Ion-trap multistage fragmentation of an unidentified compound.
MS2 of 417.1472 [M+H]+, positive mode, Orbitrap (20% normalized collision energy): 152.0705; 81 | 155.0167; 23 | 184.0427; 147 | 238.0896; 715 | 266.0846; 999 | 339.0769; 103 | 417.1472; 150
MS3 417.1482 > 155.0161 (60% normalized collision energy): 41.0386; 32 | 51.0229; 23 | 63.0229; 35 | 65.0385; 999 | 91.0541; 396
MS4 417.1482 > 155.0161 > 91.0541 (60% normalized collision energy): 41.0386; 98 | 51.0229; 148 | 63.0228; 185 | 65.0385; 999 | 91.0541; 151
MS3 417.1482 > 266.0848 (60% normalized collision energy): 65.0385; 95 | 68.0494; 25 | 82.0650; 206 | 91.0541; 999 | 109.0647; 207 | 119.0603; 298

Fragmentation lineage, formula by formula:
C21H25N2O5S+ -(C14H18N2O3)-> C7H7O2S+ -(O2S)-> C7H7+
C21H25N2O5S+ -(C8H9NO2)-> C13H16NO3S+
Formula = C21H24N2O5S
Smiles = c1(C)ccc(S(=O)(=O)N2CCC(C(=O)Nc3ccc4c(c3)OCCO4)CC2)cc1
